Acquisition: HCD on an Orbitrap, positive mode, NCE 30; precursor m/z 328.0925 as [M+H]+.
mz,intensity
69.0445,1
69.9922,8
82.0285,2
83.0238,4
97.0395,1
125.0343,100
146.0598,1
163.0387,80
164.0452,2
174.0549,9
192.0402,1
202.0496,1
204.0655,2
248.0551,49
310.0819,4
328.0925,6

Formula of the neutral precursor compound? C16H13N3O5
Inferred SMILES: C1COc2ccc(-c3cc(C(=O)Nc4cc(C)on4)no3)cc2O1
